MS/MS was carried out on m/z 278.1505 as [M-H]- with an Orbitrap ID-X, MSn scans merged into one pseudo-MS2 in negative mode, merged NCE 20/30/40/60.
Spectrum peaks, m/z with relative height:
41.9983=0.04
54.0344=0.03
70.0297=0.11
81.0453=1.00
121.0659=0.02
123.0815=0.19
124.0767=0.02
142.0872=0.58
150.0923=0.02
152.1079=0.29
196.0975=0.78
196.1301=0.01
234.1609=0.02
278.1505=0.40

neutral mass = 279.1583
formula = C14H21N3O3
fragments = 196.0975 C10H14NO3-, 152.1079 C9H14NO-, 142.0872 C7H12NO2-, 123.0815 C8H11O-, 81.0453 C4H5N2-, 70.0297 C3H4NO-, 54.0344 C3H4N-, 41.9983 CNO-
diagnostic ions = 41.9983 = cyanate
rdbe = 6
smiles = Cc1cnn(CCC(=O)N2CCC(CC(=O)O)CC2)c1
